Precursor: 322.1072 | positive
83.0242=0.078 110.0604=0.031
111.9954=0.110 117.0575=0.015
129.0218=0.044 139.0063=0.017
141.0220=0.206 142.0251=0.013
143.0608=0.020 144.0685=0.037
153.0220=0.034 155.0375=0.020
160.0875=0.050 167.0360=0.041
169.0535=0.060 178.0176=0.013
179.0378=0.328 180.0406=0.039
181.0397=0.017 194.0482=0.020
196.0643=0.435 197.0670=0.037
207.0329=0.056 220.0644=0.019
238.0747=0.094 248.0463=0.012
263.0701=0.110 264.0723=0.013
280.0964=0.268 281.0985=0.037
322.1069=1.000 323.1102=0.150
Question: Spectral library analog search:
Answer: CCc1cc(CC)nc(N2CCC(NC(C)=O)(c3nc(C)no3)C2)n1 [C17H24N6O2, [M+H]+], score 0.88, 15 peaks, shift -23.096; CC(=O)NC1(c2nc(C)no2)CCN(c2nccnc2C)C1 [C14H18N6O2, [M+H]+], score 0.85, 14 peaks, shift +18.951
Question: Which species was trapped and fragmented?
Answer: [M+H]+
Question: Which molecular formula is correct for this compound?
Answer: C14H16ClN5O2
Question: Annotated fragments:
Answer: 280.0964 C12H15ClN5O+, 196.0643 C9H11ClN3+, 179.0378 C9H8ClN2+, 141.0220 C6H6ClN2+, 111.9954 C5H3ClN+
Question: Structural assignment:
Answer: CC(=O)NC1(c2nc(C)no2)CCN(c2ncccc2Cl)C1
Question: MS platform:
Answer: Bruker timsTOF Pro 2
Question: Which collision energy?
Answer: stepped 20/40/60 eV
Question: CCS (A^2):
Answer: 170.4
